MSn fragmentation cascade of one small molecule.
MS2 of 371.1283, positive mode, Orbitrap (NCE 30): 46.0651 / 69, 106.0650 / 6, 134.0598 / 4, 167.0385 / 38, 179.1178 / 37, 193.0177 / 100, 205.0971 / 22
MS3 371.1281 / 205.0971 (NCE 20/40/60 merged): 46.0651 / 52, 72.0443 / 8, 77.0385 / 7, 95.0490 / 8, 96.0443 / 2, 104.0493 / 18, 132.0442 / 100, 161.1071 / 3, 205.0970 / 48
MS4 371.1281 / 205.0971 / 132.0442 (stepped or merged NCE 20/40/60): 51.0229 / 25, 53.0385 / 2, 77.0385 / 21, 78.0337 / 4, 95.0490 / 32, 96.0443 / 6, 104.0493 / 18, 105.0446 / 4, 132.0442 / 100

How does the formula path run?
C17H19N6O2S+, minus C6H6N4S gives C11H13N2O2+, minus C3H7NO gives C8H6NO+
- What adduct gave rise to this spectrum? [M+H]+
- What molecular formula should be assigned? C17H18N6O2S
- Proposed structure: CN(C)C(=O)Cc1ccccc1NC(=O)Nc1cn[nH]c1-c1nccs1
